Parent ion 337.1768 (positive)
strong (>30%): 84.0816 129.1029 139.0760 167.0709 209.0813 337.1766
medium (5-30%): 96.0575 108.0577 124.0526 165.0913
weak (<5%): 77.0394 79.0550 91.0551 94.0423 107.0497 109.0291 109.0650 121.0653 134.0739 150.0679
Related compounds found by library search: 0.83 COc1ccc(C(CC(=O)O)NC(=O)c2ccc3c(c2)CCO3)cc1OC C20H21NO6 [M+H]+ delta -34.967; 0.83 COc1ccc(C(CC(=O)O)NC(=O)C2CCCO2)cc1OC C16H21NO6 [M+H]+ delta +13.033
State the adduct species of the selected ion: [M+H]+
Candidate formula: C17H24N2O5
Peaks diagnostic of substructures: 77.0394 = phenyl
Title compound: 3-(3,4-dimethoxyphenyl)-3-[2-(pyrrolidin-1-yl)acetamido]propanoic acid
2D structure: COc1ccc(C(CC(=O)O)NC(=O)CN2CCCC2)cc1OC
MS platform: Bruker timsTOF Pro 2
CE: stepped 20/40/60 eV
Collision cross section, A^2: 188.6
